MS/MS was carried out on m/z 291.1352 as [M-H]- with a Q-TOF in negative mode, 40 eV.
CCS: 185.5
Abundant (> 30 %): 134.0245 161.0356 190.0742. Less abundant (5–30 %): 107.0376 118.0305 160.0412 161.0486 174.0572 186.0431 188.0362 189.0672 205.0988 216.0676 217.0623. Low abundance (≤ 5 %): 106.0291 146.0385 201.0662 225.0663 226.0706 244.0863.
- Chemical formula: C15H20N2O4
- Substructures: amide, methoxy, benzene ring
- Elucidated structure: COCCC(=O)Nc1ccc(OC)cc1C(=O)NC1CC1
